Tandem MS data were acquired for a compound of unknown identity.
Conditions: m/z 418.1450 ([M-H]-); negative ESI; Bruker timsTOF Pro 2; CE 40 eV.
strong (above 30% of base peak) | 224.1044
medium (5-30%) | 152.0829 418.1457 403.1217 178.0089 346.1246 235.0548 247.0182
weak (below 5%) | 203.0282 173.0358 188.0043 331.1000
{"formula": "C20H25N3O5S", "smiles": "O(C)c1ccc(-c2csc(NC(=O)C3CCN(C(=O)OCC)CC3)n2)c(OC)c1"}
